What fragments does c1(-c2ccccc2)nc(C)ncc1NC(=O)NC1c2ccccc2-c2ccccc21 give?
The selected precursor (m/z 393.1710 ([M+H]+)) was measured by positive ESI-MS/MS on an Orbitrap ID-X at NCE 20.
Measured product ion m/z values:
<mz_values>165.070 186.103 212.082 393.171</mz_values>
<intensity_values>31 11 100 32</intensity_values>
<assignment>"C13H9+" "C11H12N3+" "C12H10N3O+" "C25H21N4O+"</assignment>
